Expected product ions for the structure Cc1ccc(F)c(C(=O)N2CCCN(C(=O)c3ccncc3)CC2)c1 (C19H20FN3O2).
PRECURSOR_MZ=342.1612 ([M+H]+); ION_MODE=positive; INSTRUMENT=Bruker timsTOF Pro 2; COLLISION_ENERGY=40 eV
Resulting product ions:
strong (>30%): 137.040
medium (5-30%): 80.049 109.045
weak (<5%): 106.029 180.082 342.161
